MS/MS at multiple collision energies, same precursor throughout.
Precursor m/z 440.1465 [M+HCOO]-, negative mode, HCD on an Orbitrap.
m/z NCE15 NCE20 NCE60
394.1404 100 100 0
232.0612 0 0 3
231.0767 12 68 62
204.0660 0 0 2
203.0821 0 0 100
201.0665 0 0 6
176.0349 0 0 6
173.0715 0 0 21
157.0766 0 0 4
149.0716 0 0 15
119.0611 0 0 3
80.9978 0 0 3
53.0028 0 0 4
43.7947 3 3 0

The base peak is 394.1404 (C21H20N3O5-) when the collision energy is low and 203.0821 (C11H11N2O2-) when it is high.
1. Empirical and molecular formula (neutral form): C21H21N3O5
2. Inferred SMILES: O=C(Nc1cnc2c(c1)COCC2)C1CC(=O)N(c2ccc3c(c2)OCCO3)C1
